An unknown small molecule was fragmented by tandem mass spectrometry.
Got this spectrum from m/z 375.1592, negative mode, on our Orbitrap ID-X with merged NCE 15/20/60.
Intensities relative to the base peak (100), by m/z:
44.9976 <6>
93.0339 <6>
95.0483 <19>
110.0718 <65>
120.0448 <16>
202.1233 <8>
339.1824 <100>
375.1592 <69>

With [M+Cl]- as the ion type, we get M = 375.1592 - 34.9694 = 340.1898.
The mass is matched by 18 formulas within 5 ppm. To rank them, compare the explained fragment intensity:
C19H24N4O2 -0.4 ppm, 100%
C10H26FN8O2P -0.7 ppm, 100%
C16H25FN4O3 -3.7 ppm, 100%
C12H21FN10O +4.2 ppm, 97%
C9H22F2N10O2 +0.8 ppm, 90%
Tied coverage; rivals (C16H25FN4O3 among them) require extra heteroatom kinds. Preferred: C19H24N4O2, -0.4 ppm, RDBE 10.
Taking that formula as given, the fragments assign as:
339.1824 C19H23N4O2-, loss of hydrogen chloride (ClH)
202.1233 C13H16NO-, loss of C6H8ClN3O
120.0448 C7H6NO-, loss of C12H18ClN3O
110.0718 C5H8N3-, loss of C14H16ClNO2
95.0483 C4H5N3-, loss of C15H19ClNO2
Taken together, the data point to 1-{3,4-dihydrospiro[1-benzopyran-2,1'-cyclopentan]-4-yl}-3-(1,3-dimethyl-1H-pyrazol-5-yl)urea (C19H24N4O2; Cc1cc(NC(=O)NC2CC3(CCCC3)Oc3ccccc32)n(C)n1).
